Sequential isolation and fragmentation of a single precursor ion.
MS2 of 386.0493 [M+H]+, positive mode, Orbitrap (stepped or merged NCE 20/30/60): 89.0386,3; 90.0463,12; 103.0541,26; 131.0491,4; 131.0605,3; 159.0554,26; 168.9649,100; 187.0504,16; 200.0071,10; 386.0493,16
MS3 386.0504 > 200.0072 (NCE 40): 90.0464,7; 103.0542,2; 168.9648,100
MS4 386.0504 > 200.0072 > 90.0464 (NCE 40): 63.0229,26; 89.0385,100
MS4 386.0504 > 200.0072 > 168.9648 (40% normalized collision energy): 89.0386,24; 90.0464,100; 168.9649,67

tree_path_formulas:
C18H17BrN3O2+ -(C10H6N2O2)-> C8H11BrN+ -(CH5BrN)-> C7H6+
C18H17BrN3O2+ -(C10H6N2O2)-> C8H11BrN+ -(CH5N)-> C7H6Br+
Which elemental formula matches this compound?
C18H16BrN3O2
Structure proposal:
c1ccc(CN(C)C(=O)Cc2n[nH]c(=O)c3ccccc23)c(Br)c1
